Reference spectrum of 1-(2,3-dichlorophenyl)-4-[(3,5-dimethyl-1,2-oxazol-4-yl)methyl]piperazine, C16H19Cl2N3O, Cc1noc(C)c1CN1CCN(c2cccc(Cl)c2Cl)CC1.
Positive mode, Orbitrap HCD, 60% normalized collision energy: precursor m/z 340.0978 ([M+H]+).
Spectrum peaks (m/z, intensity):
[(43.0176 6) (68.0491 100) [C4H6N+] (110.0596 20) [C6H8NO+] (153.0339 2) (188.0028 6) [C8H8Cl2N+] (231.0453 2) [C10H13Cl2N2+]]
